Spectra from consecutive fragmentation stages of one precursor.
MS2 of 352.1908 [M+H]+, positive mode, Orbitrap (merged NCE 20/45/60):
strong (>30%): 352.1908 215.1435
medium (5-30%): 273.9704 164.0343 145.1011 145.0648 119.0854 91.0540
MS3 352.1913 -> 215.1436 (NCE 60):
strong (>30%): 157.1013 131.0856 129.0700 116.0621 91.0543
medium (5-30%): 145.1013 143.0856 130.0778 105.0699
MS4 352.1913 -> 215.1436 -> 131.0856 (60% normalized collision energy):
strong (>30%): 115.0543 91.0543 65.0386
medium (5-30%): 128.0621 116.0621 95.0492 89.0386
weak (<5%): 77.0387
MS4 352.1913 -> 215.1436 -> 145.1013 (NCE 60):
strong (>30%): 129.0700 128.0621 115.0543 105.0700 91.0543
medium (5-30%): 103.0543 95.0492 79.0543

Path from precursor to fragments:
C22H26NO3+ -(C7H7NO2)-> C15H19O+ -(C5H8O)-> C10H11+
C22H26NO3+ -(C7H7NO2)-> C15H19O+ -(C4H6O)-> C11H13+
Formula	C22H25NO3
Smiles	C(=O)(Nc1ccc(C(=O)O)cc1)c1ccc2c(c1)C(C)(C)CCC2(C)C
Name	4-{[(5,5,8,8-Tetramethyl-5,6,7,8-tetrahydronaphthalen-2-yl)carbonyl]amino}benzoic acid
